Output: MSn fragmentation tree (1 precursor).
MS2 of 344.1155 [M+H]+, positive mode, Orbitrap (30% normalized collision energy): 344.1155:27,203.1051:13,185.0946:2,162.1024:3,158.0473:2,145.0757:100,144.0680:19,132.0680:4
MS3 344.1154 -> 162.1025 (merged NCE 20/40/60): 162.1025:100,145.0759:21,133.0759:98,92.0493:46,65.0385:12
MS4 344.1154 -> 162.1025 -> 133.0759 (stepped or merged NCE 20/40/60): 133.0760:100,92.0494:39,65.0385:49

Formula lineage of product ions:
C18H19ClN3O2+ -(C9H7ClO2)-> C9H12N3+ -(CH3N)-> C8H9N2+
FORMULA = C18H18ClN3O2
SMILES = [nH]1c(CCNC(=O)COc2ccc(Cl)cc2C)nc2ccccc12
